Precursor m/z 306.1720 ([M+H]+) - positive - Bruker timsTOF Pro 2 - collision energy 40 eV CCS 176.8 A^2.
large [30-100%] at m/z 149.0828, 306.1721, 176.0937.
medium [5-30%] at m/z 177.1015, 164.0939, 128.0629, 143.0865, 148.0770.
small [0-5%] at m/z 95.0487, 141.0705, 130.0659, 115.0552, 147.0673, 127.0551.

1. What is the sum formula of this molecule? C18H19N5
2. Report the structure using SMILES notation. CCc1nnc2ccc(N3CC4CCC3c3ccccc34)nn12
